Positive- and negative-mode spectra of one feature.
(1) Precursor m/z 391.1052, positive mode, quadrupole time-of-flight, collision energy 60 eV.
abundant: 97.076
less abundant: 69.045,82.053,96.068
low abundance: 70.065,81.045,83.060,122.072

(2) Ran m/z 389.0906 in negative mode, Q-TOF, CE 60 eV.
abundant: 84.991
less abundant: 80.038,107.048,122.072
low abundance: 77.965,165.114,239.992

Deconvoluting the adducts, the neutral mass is 390.0979 from 391.1052 as [M+H]+, 390.0979 from 389.0906 as [M-H]-.
Formula	C15H17F3N4O3S
Fragments	from the [M+H]+ precursor, 97.076 C5H9N2+; 96.068 C5H8N2+; 83.060 C4H7N2+; 82.053 C4H6N2+; 69.045 C3H5N2+
Smiles	CN1CCN(S(=O)(=O)c2ccccc2OC(F)(F)F)CC1c1ncc[nH]1
Name	2-(1H-imidazol-2-yl)-1-methyl-4-[2-(trifluoromethoxy)benzenesulfonyl]piperazine
